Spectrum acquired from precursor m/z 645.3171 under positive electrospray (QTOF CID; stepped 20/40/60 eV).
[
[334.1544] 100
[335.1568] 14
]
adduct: [2M+Na]+
formula: C18H21N3O2
